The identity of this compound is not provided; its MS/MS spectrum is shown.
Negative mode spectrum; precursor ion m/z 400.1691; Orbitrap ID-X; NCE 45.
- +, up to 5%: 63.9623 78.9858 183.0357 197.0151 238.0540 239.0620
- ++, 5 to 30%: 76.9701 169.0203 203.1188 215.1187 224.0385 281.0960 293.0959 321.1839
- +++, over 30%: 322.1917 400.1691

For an [M-H]- ion, the uncharged species has mass 400.1691 + 1.0073 = 401.1764 Da.
Mass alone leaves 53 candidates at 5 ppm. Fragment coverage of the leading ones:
C11H25F2N9O3S -1.3 ppm, 90%
C21H27N3O3S -2.3 ppm, 99%
C12H29FN7O3PS -2.6 ppm, 91%
Looks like C21H27N3O3S is the answer: fragments fit, -2.3 ppm, RDBE 10.
Main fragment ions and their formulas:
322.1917 C20H24N3O-, loss of CH2O2S
321.1839 C20H23N3O-, loss of CH3O2S
293.0959 C14H17N2O3S-, loss of C7H9N
281.0960 C13H17N2O3S-, loss of C8H9N
224.0385 C10H10NO3S-, loss of C11H16N2
215.1187 C13H15N2O-, loss of C8H11NO2S
203.1188 C12H15N2O-, loss of C9H11NO2S
169.0203 C7H7NO2S-, loss of C14H19N2O
76.9701 CHO2S-, loss of C20H25N3O
Rough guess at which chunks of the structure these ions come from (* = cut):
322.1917 *Nc1ccc(C(=O)C2CCN(CCc3cccc(C)n3)CC2)cc1
321.1839 *Nc1ccc(C(=O)C2CCN(CCc3cccc(C)n3)CC2)cc1
293.0959 *CN1CCC(C(=O)c2ccc(NS(C)(=O)=O)cc2)CC1
281.0960 *N1CCC(C(=O)c2ccc(NS(C)(=O)=O)cc2)CC1
Based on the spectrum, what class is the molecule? Organooxygen compounds / Carbonyl compounds
Our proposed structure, Cc1cccc(CCN2CCC(C(=O)c3ccc(NS(C)(=O)=O)cc3)CC2)n1, matches the formula C21H27N3O3S.
